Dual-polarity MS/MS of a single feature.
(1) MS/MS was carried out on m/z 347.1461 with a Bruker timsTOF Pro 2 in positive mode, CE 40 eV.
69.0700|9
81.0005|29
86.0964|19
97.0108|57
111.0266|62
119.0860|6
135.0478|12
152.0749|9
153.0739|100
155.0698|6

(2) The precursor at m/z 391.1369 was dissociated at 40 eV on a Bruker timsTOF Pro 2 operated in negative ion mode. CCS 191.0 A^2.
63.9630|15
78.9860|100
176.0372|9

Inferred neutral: 346.1388 from 347.1461 as [M+H]+; 346.1387 from 391.1369 as [M+HCOO]-
Q: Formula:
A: C15H26N2O3S2
Q: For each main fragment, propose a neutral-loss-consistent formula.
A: from the [M+H]+ precursor, 153.0739 C9H13S+, 135.0478 C5H11O2S+, 97.0108 C5H5S+, 86.0964 C5H12N+, 81.0005 CH5O2S+
Q: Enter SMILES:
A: CC(CCS(C)(=O)=O)NC(=O)NC(c1cccs1)C(C)(C)C
Q: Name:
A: 1-[2,2-dimethyl-1-(thiophen-2-yl)propyl]-3-(4-methanesulfonylbutan-2-yl)urea
